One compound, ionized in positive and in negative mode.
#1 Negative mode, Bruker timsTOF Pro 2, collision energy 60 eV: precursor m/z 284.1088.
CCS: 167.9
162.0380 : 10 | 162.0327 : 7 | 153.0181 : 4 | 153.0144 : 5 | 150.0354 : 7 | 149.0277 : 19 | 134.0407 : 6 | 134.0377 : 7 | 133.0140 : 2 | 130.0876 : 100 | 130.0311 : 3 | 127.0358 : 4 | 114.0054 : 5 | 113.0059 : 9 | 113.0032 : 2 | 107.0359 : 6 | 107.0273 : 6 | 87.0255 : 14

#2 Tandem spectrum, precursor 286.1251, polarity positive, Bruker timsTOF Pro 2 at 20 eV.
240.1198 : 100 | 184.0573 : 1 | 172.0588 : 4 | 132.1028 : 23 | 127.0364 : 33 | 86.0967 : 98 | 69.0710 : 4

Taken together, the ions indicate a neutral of 285.1161 from 284.1088 as [M-H]-, 285.1178 from 286.1251 as [M+H]+.
- What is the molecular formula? C14H17F2NO3
- Assign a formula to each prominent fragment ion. from the [M-H]- precursor, 149.0277 C8H4FNO-, 134.0407 C8H5FN-, 130.0876 C6H12NO2-, 127.0358 C7H5F2-
- What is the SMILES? CCC(C)C(NC(=O)Cc1ccc(F)cc1F)C(=O)O
- Name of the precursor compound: (2S,3S)-2-[2-(2,4-difluorophenyl)acetamido]-3-methylpentanoic acid
